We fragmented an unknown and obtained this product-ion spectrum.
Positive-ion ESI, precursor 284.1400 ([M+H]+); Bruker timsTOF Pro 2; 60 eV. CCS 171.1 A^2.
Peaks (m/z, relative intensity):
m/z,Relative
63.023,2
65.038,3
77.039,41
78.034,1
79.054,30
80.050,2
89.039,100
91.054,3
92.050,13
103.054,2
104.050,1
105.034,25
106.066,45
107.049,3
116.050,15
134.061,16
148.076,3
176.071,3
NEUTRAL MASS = 283.1321
FRAGMENTS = 106.066 C7H8N+, 105.034 C7H5O+, 89.039 C7H5+, 79.054 C6H7+, 77.039 C6H5+
DIAGNOSTIC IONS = 105.034 = benzoyl, 91.054 = benzyl/tropylium, 77.039 = phenyl
FORMULA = C16H17N3O2
GROUPS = amide; benzene ring; pyridine
SMILES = CC(=O)NCc1ccc(C(=O)Nc2ncccc2C)cc1
NAME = 4-(acetamidomethyl)-N-(3-methylpyridin-2-yl)benzamide
